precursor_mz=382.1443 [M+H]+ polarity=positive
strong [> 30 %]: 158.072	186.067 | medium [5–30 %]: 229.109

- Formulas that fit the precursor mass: C20H20ClN5O (+3.6 ppm), C18H16FN7O2 (+5.4 ppm), C20H25F2NS2 (-6.9 ppm); 108 CHNOPSFCl formulas within 10 ppm
- Which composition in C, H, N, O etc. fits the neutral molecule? C20H20ClN5O
- Structural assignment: Cn1cnc(-c2ccc(C(=O)N3CCNCC3c3ccccc3Cl)cc2)n1
- MS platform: Bruker timsTOF Pro 2
- Collision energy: 40 eV
- CCS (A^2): 192.8
